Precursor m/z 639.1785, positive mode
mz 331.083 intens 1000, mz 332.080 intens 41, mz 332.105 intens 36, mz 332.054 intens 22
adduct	[2M+Na]+
formula	C13H16N4O3S
instrument	Bruker timsTOF Pro 2
collision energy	60 eV
ccs	230.4
